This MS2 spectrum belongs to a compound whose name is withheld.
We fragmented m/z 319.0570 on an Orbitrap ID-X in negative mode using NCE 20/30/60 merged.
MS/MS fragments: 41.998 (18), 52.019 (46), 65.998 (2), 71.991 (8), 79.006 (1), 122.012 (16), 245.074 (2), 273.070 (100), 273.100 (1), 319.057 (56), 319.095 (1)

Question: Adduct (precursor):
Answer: [M-H]-
Question: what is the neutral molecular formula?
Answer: C15H16N2O2S2
Question: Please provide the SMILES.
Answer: O=C(Nc1onc2c1CSC2)C1(c2cccs2)CCCC1
